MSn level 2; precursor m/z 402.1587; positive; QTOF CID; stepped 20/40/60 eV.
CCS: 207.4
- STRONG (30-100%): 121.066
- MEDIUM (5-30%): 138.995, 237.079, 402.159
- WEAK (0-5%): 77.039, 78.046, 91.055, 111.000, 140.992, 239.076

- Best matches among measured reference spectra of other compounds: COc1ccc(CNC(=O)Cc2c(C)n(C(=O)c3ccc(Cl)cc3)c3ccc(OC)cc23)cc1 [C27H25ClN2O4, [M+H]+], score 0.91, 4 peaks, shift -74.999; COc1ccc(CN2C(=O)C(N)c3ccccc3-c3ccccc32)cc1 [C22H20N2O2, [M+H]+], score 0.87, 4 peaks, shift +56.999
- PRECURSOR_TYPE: [M+H]+
- Predicted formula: C21H24ClN3O3
- Precursor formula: C21H25ClN3O3+
- Which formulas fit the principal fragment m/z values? 237.079 C12H14ClN2O+, 138.995 C7H4ClO+, 121.066 C8H9O+, 91.055 C7H7+, 77.039 C6H5+
- How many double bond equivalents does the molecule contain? 11
- Name: 2-[4-(2-chlorobenzoyl)piperazin-1-yl]-N-[(4-methoxyphenyl)methyl]acetamide
- Which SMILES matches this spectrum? COc1ccc(CNC(=O)CN2CCN(C(=O)c3ccccc3Cl)CC2)cc1
